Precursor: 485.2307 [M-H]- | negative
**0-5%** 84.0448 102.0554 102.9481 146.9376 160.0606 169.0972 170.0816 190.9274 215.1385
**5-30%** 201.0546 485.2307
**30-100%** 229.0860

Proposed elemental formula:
C26H34N2O7
Identify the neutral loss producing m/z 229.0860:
C12H20N2O4
What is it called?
EiM07-17383
Structure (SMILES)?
Cc1c(OCC(=O)NC(CC(C)C)C(=O)NCCCC(=O)O)ccc2c3c(c(=O)oc12)CCCC3
Instrument:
Orbitrap ID-X
CE:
stepped or merged NCE 20/30/60
